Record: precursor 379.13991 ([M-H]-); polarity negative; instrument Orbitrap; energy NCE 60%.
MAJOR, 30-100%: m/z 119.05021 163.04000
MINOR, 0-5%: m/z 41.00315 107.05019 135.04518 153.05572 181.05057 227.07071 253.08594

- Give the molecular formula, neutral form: C19H24O8
- Assigned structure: COC(=O)c1c(C)cc(OC2=C(C)C(=O)C(O)C(C)(OC)C2O)c(C)c1O
